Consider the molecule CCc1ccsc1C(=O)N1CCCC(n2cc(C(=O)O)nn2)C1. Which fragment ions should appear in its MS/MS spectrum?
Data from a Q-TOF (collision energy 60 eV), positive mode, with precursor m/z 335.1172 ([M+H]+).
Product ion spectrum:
dominant: 139.022 [C7H7OS+], 111.027 [C6H7S+], 97.011 [C5H5S+], 77.039
intermediate: 121.011 [C7H5S+], 96.003 [C5H4S+], 78.047, 67.055 [C5H7+]
CCS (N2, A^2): 176.8
